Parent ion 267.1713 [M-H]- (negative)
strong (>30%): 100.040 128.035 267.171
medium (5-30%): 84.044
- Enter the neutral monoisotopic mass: 268.1787
- Possible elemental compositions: C14H24N2O3 (-0.4 ppm), C9H25ClN6O (+2.8 ppm), C7H21FN8O2 (+5.3 ppm), C14H27ClF2 (+6.1 ppm), C12H23F3N2O (+8.7 ppm); 11 CHNOPSFCl formulas within 10 ppm
- MolecularFormula: C14H24N2O3
- Structure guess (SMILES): CN(CC(=O)O)CC(=O)N1CCCC2CCCCC21
- Name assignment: 2-{[2-(decahydroquinolin-1-yl)-2-oxoethyl](methyl)amino}acetic acid
- Instrument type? Bruker timsTOF Pro 2
- Which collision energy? 20 eV
- CCS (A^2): 178.9
